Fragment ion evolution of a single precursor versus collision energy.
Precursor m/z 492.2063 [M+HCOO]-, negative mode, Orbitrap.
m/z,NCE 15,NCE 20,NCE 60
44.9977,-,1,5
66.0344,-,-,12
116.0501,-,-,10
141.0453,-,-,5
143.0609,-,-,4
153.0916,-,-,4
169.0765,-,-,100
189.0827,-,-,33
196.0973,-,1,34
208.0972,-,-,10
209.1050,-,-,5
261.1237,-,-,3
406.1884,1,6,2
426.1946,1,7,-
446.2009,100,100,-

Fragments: 446.2009 C22H26F2N5O3-, 196.0973 C10H14NO3-
Formula: C22H27F2N5O3
Smiles: CC(F)(F)c1ccc(Cn2cc(CCNC(=O)C34CCC(C(=O)O)(CC3)CC4)nn2)nc1
